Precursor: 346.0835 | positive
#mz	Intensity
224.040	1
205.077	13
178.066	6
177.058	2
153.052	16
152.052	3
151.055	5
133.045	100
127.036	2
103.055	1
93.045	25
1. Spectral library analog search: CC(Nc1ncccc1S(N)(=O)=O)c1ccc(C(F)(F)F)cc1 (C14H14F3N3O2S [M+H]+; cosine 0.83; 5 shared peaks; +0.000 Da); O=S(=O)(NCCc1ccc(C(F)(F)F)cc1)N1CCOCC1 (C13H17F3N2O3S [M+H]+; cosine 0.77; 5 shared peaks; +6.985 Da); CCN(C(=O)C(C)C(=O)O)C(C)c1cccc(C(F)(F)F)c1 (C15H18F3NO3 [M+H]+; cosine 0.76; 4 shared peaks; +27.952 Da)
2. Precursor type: [M+H]+
3. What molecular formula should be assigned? C14H14F3N3O2S
4. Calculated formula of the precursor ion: C14H15F3N3O2S+
5. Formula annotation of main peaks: 178.066 C13H8N+, 93.045 C5H5N2+
6. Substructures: sulfonamide; benzene ring; pyridine; trifluoromethyl
7. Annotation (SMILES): CC(Nc1ncccc1S(N)(=O)=O)c1ccccc1C(F)(F)F
8. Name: 2-({1-[2-(trifluoromethyl)phenyl]ethyl}amino)pyridine-3-sulfonamide
9. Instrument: Bruker timsTOF Pro 2
10. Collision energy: 60 eV
11. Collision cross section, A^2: 168.3
